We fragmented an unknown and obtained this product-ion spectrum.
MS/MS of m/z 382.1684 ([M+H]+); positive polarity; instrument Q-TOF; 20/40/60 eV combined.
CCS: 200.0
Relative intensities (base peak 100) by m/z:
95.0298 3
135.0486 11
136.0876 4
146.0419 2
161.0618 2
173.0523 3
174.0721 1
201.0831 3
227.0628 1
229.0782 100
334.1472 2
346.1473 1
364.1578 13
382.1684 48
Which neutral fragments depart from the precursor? H2O (water) to 364.1578
Formula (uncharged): C20H20FN5O2
Translate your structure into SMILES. O=C(Nc1cc(C2CCCO2)n[nH]1)c1nn(-c2cccc(F)c2)c2c1CCC2
What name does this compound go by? 1-(3-fluorophenyl)-N-[3-(oxolan-2-yl)-1H-pyrazol-5-yl]-1H,4H,5H,6H-cyclopenta[c]pyrazole-3-carboxamide
